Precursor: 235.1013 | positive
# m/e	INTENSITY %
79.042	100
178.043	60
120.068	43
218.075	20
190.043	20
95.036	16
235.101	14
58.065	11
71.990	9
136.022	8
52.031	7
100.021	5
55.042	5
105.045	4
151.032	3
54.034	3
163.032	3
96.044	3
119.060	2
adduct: [M+H]+
neutral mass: 234.0939
candidate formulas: C5H13F3N4O3 (+0.2 ppm), C11H14N4S (+0.5 ppm), C12H20Cl2 (-0.8 ppm), C10H16ClFN2O (+2.2 ppm), C8H15FN4OS (-4.4 ppm); 6 CHNOPSFCl formulas within 5 ppm
formula: C11H14N4S
precursor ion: C11H15N4S+
neutral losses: H3N (ammonia) to 218.075
groups: pyridine
smiles: CC(=NNC(=S)N1CCC1)c1ccccn1
instrument: Orbitrap ID-X, MSn scans merged into one pseudo-MS2
collision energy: stepped or merged NCE 15/20/40/60
